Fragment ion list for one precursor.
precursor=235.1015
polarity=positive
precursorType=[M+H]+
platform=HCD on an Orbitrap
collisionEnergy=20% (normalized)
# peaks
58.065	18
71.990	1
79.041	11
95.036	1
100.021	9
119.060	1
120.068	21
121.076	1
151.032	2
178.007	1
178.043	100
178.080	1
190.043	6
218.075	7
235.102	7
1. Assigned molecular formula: C11H14N4S
2. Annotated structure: CC(=NNC(=S)N1CCC1)c1ccccn1
